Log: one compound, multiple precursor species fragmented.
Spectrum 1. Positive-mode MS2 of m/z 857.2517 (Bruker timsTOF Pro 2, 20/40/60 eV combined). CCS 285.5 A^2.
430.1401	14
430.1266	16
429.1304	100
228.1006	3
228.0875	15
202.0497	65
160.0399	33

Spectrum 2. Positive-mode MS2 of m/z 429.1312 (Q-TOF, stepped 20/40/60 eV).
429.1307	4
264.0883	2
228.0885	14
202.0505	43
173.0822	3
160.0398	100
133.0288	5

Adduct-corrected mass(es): 428.1222 from 857.2517 as [2M+H]+, 428.1239 from 429.1312 as [M+H]+.
1. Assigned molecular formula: C22H16N6O4
2. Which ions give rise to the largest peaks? from the [M+H]+ precursor, 228.0885 C11H10N5O+, 202.0505 C11H8NO3+, 160.0398 C9H6NO2+, 133.0288 C8H5O2+
3. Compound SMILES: O=C(CCN1C(=O)c2ccccc2C1=O)Nc1ccc(-n2ncc3c(=O)[nH]cnc32)cc1
